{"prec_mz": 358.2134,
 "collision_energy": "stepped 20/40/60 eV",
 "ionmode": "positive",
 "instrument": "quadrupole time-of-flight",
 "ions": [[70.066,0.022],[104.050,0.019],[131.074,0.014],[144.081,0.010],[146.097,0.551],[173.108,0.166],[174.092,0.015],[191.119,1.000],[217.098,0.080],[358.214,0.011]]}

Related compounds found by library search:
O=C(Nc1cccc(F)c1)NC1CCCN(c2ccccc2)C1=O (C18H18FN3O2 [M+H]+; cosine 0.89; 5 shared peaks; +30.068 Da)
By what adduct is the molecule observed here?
[M+H]+
Candidate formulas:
C20H27N3O3 (+2.5 ppm), C14H29F2N3O5 (-3.9 ppm), C18H24FN7 (-4.5 ppm), C18H26F3N3O (+9.3 ppm); 41 CHNOPSFCl formulas within 10 ppm
Give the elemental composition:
C20H27N3O3
Identify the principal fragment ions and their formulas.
191.119 C11H15N2O+, 173.108 C11H13N2+, 146.097 C10H12N+
Functional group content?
lactam; urea; benzene ring
Deduced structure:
c1ccccc1N1CCCC(NC(=O)NC2CCCC3OCCC23)C1=O
